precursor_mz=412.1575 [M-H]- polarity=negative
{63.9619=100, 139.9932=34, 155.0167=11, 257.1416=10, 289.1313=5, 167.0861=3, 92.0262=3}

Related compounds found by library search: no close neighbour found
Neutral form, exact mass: 413.1661
Molecular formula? C23H27NO4S
Fragmentation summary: 257.1416 C16H19NO2-; 155.0167 C7H7O2S-; 139.9932 C6H4O2S-; 63.9619 O2S-
Going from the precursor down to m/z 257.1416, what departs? C7H7O2S
Groups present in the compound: amide; sulfone; benzene ring
In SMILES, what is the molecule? CC1(CNC(=O)c2cccc(S(=O)(=O)Cc3ccccc3)c2)CCOC1C1CC1
Instrument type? Orbitrap ID-X
Energy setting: 60% (normalized)
